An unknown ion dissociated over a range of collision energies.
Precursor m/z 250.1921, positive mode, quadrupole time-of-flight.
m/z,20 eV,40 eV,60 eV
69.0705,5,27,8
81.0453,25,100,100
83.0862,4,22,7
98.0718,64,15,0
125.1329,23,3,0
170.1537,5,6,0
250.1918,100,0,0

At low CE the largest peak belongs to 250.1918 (C14H24N3O+); by high CE, 81.0453 (C4H5N2+) is largest.
{"adduct": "[M+H]+", "formula": "C14H23N3O", "smiles": "CC1CC(C(=O)NCc2ncc[nH]2)CC(C)(C)C1"}
